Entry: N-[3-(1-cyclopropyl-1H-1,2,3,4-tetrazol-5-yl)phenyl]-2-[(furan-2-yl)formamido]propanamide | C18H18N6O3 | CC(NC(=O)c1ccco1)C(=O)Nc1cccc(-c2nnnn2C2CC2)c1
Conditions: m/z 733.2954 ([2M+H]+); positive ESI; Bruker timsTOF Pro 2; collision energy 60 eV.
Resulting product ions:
202.109 52 C10H12N5+
166.050 12 C8H8NO3+
159.092 13
138.055 100 C7H8NO2+
119.061 7
95.013 24 C5H3O2+
